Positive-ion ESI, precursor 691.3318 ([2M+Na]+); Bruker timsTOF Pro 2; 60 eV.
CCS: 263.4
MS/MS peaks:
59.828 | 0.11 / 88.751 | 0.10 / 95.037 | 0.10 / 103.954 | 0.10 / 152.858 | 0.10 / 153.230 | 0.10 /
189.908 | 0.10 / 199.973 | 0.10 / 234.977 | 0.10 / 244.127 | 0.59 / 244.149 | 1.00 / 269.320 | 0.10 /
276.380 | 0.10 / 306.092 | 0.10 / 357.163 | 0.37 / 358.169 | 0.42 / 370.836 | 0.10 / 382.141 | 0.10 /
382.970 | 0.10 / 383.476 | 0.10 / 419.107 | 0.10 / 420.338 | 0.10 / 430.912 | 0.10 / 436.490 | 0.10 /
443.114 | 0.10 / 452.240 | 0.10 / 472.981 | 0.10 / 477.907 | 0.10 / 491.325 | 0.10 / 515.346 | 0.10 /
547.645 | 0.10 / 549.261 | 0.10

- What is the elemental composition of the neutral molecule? C18H26N2O2S
